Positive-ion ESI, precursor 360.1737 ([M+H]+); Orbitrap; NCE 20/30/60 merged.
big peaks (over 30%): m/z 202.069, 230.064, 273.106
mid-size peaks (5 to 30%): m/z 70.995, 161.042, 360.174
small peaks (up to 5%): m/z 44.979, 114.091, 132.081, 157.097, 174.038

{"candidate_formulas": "C18H27ClFNO3 (+0.2 ppm), C19H25N3O2S (-0.9 ppm), C11H29N5O4S2 (+0.9 ppm), C13H31Cl2N5S (-3.6 ppm), C20H26NO3P (+3.9 ppm); 31 CHNOPSFCl formulas within 5 ppm", "formula": "C19H25N3O2S", "fragments": "273.106 C15H17N2OS+, 230.064 C13H12NOS+, 202.069 C12H12NS+, 114.091 C6H12NO+", "neutral_losses": "C4H9NO (morpholine) to 273.106", "smiles": "CCc1ccc(-c2nc(C)c(C(=O)NCCN3CCOCC3)s2)cc1"}
